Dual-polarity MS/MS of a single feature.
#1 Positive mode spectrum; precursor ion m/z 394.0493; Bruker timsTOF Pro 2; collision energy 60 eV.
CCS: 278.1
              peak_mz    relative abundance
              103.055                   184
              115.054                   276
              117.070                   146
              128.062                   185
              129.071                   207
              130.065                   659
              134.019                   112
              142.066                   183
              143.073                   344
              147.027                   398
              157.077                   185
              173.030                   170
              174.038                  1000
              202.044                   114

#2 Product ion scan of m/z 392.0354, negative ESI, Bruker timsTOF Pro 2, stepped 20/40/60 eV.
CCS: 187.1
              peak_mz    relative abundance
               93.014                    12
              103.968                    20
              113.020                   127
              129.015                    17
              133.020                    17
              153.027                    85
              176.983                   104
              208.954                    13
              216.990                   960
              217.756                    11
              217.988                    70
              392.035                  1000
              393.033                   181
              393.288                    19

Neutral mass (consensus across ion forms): 393.0420 from 394.0493 as [M+H]+; 393.0427 from 392.0354 as [M-H]-
Candidate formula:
C17H13F2N3O2S2
What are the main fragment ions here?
from the [M+H]+ precursor, 117.070 C9H9+, 115.054 C9H7+, 103.055 C8H7+
Structure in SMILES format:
O=S(=O)(Nc1nnc(C2(c3ccccc3)CC2)s1)c1ccc(F)c(F)c1
